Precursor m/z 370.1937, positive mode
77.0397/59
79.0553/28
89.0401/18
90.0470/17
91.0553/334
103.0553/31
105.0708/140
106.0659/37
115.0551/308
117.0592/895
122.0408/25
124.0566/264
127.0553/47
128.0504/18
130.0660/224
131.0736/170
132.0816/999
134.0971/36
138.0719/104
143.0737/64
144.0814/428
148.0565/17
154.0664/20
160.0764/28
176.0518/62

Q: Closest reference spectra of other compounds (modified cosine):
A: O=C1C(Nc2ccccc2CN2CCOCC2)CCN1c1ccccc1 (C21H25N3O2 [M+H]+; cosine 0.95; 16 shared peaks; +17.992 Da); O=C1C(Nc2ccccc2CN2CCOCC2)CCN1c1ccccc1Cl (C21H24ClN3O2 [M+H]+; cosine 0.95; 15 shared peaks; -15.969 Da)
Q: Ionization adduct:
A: [M+H]+
Q: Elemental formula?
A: C21H24FN3O2
Q: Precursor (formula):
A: C21H25FN3O2+
Q: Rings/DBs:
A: 11
Q: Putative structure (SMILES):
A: N1(Cc2ccccc2NC2CCN(c3ccccc3F)C2=O)CCOCC1
Q: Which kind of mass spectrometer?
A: Bruker timsTOF Pro 2
Q: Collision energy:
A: 60 eV
